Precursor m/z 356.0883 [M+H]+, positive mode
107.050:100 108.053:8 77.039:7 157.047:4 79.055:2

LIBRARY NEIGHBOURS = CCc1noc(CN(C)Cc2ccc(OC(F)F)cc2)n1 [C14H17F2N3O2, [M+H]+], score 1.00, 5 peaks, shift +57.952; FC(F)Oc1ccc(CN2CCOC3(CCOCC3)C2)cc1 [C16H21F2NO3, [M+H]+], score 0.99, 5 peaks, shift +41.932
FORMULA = C15H15F2N3O3S
FRAGMENTS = 157.047 C8H7F2O+; 77.039 C6H5+
DIAGNOSTIC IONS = 77.039 = phenyl
SMILES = O=C1CCCN1Cc1nnc(SCc2ccc(OC(F)F)cc2)o1
INSTRUMENT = Bruker timsTOF Pro 2
COLLISION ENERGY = 60 eV
CCS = 176.5
